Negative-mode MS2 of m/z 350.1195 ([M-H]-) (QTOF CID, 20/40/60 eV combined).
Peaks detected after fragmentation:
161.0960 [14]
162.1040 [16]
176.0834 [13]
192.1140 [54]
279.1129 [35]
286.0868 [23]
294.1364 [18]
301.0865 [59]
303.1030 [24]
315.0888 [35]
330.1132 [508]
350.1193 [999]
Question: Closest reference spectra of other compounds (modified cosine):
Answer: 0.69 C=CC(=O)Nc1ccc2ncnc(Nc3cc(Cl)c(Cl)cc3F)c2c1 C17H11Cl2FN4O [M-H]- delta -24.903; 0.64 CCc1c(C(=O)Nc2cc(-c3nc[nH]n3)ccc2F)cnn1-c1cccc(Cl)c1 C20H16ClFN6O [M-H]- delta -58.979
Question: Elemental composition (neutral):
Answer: C16H19ClFN5O
Question: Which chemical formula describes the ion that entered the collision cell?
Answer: C16H18ClFN5O-
Question: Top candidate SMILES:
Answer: COCc1n[nH]c(C2CN(c3ncc(Cl)cc3F)CC2C2CC2)n1
Question: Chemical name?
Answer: 5-chloro-2-[(3R,4R)-3-cyclopropyl-4-[3-(methoxymethyl)-1H-1,2,4-triazol-5-yl]pyrrolidin-1-yl]-3-fluoropyridine
